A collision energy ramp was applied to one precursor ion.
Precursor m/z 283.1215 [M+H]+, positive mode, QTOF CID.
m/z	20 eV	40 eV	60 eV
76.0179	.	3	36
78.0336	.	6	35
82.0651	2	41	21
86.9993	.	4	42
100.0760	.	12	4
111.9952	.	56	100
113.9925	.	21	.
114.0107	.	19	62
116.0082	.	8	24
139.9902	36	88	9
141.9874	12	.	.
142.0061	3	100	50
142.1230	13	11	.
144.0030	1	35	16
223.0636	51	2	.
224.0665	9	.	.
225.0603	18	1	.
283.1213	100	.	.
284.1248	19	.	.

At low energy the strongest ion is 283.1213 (C14H20ClN2O2+), but at high energy 111.9952 (C5H3ClN+) outgrows it.
Question: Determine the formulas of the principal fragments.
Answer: 223.0636 C11H12ClN2O+; 142.1230 C8H16NO+; 142.0061 C6H5ClNO+; 139.9902 C6H3ClNO+; 114.0107 C5H5ClN+; 111.9952 C5H3ClN+; 100.0760 C5H10NO+; 82.0651 C5H8N+
Question: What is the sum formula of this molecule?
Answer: C14H19ClN2O2
Question: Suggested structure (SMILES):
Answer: CCCOC1CCCN(C(=O)c2cncc(Cl)c2)C1
Question: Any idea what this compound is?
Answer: 3-chloro-5-(3-propoxypiperidine-1-carbonyl)pyridine
